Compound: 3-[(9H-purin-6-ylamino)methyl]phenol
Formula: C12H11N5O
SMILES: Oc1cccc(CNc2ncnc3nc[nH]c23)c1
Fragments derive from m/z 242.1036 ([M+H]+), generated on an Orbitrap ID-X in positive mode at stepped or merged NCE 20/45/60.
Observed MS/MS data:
77.0384(5) C6H5+|79.0540(11) C6H7+|95.0489(8) C6H7O+|107.0490(100) C7H7O+|136.0617(9) C5H6N5+|242.1038(58) C12H12N5O+
